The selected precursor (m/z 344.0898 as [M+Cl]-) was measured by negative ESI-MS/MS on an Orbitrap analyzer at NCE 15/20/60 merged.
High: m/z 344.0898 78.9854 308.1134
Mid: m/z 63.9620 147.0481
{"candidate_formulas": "C10H20ClN5O4 (+0.1 ppm), C9H20FN7S2 (-0.5 ppm), C16H20FNO2S (+1.7 ppm), C13H21F2NO3S (-2.0 ppm); 11 CHNOPSFCl formulas within 5 ppm", "formula": "C13H21F2NO3S", "fragments": "308.1134 C13H20F2NO3S-; 147.0481 C6H11O2S-; 78.9854 CH3O2S-; 63.9620 O2S-", "groups": "amide, sulfone", "smiles": "O=C(CS(=O)(=O)C1CCCC1)NC1CCC(F)(F)CC1"}
